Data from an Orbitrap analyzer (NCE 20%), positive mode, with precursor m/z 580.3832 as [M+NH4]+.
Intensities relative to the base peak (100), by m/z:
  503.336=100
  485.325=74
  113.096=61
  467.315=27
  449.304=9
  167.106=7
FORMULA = C32H50O8
SMILES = CC(=O)OC(C)(C)CCC(=O)C(C)(O)C1C(O)CC2(C)C3CC=C4C(CC(O)C(O)C4(C)C)C3(C)C(=O)CC12C
NAME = Cucurbitacin IIa
